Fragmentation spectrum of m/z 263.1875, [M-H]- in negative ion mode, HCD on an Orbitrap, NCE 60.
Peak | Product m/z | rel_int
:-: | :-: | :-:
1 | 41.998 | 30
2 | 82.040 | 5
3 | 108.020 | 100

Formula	C14H24N4O
Smiles	C(C)(C)CC(C)n1nccc1NC(=O)N1CC(C)C1
